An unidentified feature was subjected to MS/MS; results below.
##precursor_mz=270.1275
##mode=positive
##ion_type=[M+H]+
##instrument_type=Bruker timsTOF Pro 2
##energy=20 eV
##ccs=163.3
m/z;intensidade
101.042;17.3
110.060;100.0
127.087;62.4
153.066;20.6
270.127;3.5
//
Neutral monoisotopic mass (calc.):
269.1198
Precursor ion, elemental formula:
C12H20N3O2S+
Identify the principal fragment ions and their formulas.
153.066 C7H9N2O2+; 127.087 C6H11N2O+; 110.060 C6H8NO+; 101.042 C5H9S+
The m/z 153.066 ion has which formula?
C7H9N2O2+
The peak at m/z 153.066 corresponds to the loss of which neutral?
C5H11NS
Q: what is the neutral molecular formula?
C12H19N3O2S
Sum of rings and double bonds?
5
Predicted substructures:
urea, thioether
Structure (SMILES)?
Cc1nc(CNC(=O)NCC2CCCS2)oc1C
